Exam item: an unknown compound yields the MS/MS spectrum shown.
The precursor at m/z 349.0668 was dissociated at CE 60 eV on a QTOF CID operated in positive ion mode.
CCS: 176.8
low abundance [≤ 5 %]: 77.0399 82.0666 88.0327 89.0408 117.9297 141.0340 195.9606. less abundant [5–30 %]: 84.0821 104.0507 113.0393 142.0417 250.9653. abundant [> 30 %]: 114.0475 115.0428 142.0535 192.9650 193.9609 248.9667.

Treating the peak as [M+H]+ leaves a neutral of 349.0668 - 1.0073 = 348.0595 Da.
Elemental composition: C15H17BrN4O, +2.7 ppm, RDBE 9.
Peak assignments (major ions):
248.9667 C10H6BrN2O+, loss of C5H12N2
142.0535 C9H6N2+, loss of C6H12BrN2O
84.0821 C5H10N+, loss of C10H8BrN3O; tetrahydropyridinium (piperidine type)
Annotation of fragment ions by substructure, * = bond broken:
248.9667 *C(=O)c1[nH]nc(-c2ccccc2)c1Br
142.0535 *c1[nH]nc(-c2ccccc2)c1*
Annotation: NC1CCCN(C(=O)c2[nH]nc(-c3ccccc3)c2Br)C1, C15H17BrN4O
